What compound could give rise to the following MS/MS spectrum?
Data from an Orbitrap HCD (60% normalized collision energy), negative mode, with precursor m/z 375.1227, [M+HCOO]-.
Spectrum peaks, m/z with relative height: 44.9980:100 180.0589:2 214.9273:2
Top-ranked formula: C17H19ClN4O. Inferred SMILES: CC1(C)CN(C(=O)C2CCc3nncn3C2)c2cccc(Cl)c21.
